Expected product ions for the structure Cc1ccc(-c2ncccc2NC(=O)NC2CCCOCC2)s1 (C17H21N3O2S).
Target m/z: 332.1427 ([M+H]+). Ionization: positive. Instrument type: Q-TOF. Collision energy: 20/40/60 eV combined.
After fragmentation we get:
abundant [30-100%] | 217.0438,332.1429,191.0647
less abundant [5-30%] | 199.0331
low abundance [0-5%] | 157.0770,184.0640,155.0616,158.0845
Collision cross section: 182.0
